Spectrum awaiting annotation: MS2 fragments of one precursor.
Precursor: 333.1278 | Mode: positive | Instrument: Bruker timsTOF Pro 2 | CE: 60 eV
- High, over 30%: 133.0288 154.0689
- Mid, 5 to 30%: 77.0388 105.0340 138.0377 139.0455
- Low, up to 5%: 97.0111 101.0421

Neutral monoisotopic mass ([M+H]+): 333.1278 - 1.0073 = 332.1205 Da
Formula: C17H20N2O3S, +3.2 ppm, RDBE 9 (one of 74 candidates at 10 ppm).
The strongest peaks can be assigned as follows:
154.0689 C8H12NS+, loss of C9H9NO3
139.0455 C7H9NS+, loss of C10H12NO3
138.0377 C7H8NS+, loss of C10H13NO3
133.0288 C8H5O2+, loss of C9H16N2OS
105.0340 C7H5O+, loss of C10H16N2O2S; benzoyl
77.0388 C6H5+, loss of C11H16N2O3S; phenyl
Record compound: N-[2-(4-ethyl-5-methyl-1,3-thiazol-2-yl)ethyl]-2,4-dihydro-1,3-benzodioxine-6-carboxamide [C17H20N2O3S] C(C)c1nc(CCNC(=O)c2ccc3c(c2)COCO3)sc1C
